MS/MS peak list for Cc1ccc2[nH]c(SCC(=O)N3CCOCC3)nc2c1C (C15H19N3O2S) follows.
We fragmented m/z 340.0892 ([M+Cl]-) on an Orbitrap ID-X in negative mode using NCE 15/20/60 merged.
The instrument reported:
faint (0-5%): 265.9927 145.0764 57.9751. moderate (5-30%): 217.0432 176.0405. intense (30-100%): 304.1119 189.0483.
